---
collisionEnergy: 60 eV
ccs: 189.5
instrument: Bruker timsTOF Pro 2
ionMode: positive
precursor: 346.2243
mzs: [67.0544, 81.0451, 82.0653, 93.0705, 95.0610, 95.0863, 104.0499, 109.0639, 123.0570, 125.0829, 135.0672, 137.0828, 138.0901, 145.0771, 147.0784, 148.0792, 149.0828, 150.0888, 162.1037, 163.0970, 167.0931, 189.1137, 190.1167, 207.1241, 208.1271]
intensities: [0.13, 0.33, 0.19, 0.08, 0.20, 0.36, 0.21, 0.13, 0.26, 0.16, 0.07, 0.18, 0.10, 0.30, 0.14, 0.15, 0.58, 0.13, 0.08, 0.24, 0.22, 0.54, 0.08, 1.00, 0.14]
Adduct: [M+H]+
Formula: C18H27N5O2
Smiles: N(CC1CC(O)CN1c1cc(NC)ncn1)C(=O)CC1=CCCCC1
Name: 2-(cyclohex-1-en-1-yl)-N-{[(2R,4R)-4-hydroxy-1-[6-(methylamino)pyrimidin-4-yl]pyrrolidin-2-yl]methyl}acetamide
